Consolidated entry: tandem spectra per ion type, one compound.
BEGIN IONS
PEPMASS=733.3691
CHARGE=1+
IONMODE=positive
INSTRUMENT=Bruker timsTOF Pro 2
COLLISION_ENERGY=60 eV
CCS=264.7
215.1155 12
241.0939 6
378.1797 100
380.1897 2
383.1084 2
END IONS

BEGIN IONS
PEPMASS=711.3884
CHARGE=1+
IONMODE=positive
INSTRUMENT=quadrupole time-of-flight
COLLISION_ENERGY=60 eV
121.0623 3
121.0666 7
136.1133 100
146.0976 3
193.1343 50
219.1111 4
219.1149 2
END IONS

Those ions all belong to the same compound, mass 355.1899 from 733.3691 as [2M+Na]+; 355.1906 from 711.3884 as [2M+H]+.
FORMULA: C20H25N3O3
FRAGMENTS: from the [2M+H]+ precursor, 193.1343 C11H17N2O+, 136.1133 C9H14N+, 121.0666 C8H9O+
SMILES: COc1cccc(CNC(=O)NCC(=O)Nc2c(C)cc(C)cc2C)c1
